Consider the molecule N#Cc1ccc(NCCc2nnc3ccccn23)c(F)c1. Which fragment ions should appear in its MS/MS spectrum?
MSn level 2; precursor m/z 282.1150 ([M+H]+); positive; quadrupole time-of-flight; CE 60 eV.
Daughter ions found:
66.0344 (15)
67.0421 (18)
75.0235 (5) C6H3+
78.0343 (7)
79.0415 (4)
93.0452 (100)
94.0528 (25)
102.0345 (32) C7H4N+
107.0607 (4)
133.0639 (22) C7H7N3+
146.0717 (21) C8H8N3+
149.0515 (19) C8H6FN2+
